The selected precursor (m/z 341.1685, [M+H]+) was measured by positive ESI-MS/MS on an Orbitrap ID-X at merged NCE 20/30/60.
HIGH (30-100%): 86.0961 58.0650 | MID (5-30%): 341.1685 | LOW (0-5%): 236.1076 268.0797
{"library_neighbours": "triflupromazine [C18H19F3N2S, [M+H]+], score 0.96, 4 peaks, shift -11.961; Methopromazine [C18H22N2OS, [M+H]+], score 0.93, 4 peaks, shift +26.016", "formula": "C20H24N2OS", "diagnostic_ions": "58.0650 = dimethyliminium", "smiles": "c1ccc2c(c1)N(CCCN(C)C)c1cc(C(=O)CC)ccc1S2", "name": "Propionylpromazine"}
